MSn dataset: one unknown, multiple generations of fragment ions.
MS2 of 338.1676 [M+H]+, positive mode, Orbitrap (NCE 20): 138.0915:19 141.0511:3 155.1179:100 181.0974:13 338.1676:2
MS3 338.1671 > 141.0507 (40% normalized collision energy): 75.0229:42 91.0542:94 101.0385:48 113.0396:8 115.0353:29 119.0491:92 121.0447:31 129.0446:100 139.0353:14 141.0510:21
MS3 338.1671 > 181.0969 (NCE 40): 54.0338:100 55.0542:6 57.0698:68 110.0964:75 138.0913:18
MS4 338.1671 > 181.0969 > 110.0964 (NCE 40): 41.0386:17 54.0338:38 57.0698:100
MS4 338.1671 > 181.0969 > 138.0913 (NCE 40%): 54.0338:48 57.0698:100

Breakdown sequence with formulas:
C17H22F2N3O2+ -(C9H15N3O2)-> C8H7F2+
C17H22F2N3O2+ -(C8H9F2N)-> C9H13N2O2+ -(C2HNO2)-> C7H12N+
C17H22F2N3O2+ -(C8H9F2N)-> C9H13N2O2+ -(CHNO)-> C8H12NO+
Question: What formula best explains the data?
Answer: C17H21F2N3O2
Question: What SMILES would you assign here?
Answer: CC(NC(=O)NCc1nc(C(C)(C)C)co1)c1cccc(F)c1F
